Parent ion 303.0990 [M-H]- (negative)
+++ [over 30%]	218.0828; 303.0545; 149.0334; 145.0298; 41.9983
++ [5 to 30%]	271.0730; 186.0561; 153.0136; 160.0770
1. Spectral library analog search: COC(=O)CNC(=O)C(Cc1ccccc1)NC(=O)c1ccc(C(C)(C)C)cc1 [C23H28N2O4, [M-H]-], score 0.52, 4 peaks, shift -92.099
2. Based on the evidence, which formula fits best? C15H16N2O5
3. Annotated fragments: 218.0828 C12H12NO3-, 145.0298 C9H5O2-, 41.9983 CNO-
4. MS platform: Orbitrap ID-X
5. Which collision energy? NCE 20%
